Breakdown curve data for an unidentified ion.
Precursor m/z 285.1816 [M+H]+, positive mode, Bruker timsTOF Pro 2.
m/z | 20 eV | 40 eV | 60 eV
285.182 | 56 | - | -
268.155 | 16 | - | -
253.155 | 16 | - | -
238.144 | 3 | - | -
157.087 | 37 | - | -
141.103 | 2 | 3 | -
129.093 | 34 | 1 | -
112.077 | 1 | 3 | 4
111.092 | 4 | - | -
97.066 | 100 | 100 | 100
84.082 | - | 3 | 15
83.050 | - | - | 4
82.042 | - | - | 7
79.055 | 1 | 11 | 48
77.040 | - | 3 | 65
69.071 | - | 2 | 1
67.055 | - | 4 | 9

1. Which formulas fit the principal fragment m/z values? 268.155 C14H22NO4+; 253.155 C13H21N2O3+; 157.087 C8H13O3+; 129.093 C7H13O2+; 97.066 C6H9O+; 84.082 C5H10N+; 79.055 C6H7+; 77.040 C6H5+
2. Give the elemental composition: C14H24N2O4
3. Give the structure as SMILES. COCC1(C(=O)N2CCCC(C(N)=O)C2)CCOCC1
